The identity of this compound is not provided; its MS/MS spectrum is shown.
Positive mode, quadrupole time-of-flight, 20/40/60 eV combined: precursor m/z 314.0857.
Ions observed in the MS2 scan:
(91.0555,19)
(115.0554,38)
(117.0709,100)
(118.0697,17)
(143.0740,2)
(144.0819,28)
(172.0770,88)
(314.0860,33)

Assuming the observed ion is [M+H]+, M is 314.0857 - 1.0073 = 313.0784 Da.
Of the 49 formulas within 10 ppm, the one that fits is C17H15NO3S (+3.7 ppm, RDBE 11).
How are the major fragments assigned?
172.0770 C11H10NO+, loss of C6H6O2S
144.0819 C10H10N+, loss of C7H6O3S
91.0555 C7H7+, loss of C10H9NO3S
Fragment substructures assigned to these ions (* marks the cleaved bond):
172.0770 *Cc1coc(-c2ccc(C)cc2)n1
91.0555 *c1ccc(C)cc1
Answer: C17H15NO3S, c1oc(-c2ccc(C)cc2)nc1CS(=O)(=O)c1ccccc1
